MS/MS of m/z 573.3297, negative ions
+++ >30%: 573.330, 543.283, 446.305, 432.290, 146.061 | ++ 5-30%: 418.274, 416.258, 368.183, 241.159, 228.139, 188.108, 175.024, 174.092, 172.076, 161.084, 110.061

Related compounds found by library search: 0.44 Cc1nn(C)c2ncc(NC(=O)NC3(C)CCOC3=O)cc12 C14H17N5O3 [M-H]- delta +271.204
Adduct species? [M-H]-
Predicted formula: C33H45F3N2O3
Major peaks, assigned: 543.283 C31H38F3N2O3-, 446.305 C28H39F3N-, 432.290 C29H38NO2-, 418.274 C28H36NO2-, 241.159 C17H21O-, 188.108 C12H14NO-, 172.076 C11H10NO-, 146.061 C9H8NO-
Key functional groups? amide; ketone; nitrile; trifluoromethyl
Give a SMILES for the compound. CC1(C)CCC2(C(=O)NCC(F)(F)F)CCC3(C)C(C(=O)CC4C5(C)C=C(C#N)C(=O)C(C)(C)C5CCC43C)C2C1
Identity: CDDO-dhTFEA
Instrument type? Orbitrap ID-X
Which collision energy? NCE 60%
